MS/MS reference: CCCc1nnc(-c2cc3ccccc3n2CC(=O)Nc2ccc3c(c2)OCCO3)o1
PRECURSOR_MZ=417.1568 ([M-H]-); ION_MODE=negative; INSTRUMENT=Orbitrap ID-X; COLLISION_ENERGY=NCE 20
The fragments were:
-----
142.0653 = 0.03
226.0976 = 0.04 C13H12N3O-
240.1134 = 0.04 C14H14N3O-
332.1030 = 0.04
347.1138 = 0.52 C19H15N4O3-
417.1559 = 1.00 C23H21N4O4-
-----
